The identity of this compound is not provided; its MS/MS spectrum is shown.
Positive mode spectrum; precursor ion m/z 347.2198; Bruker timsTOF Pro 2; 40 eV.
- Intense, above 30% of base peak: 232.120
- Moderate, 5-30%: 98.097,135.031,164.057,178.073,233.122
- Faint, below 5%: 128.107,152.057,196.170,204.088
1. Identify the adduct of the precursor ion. [M+H]+
2. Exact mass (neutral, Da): 346.2117
3. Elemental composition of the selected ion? C17H27N6O2+
4. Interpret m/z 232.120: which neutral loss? C6H13NO
5. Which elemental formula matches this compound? C17H26N6O2
6. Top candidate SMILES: O=c1nc(N2CCC(CN3CC(C)OC(C)C3)CC2)[nH]c2[nH]ncc12
7. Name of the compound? 6-{4-[(2,6-dimethylmorpholin-4-yl)methyl]piperidin-1-yl}-1H,4H,7H-pyrazolo[3,4-d]pyrimidin-4-one
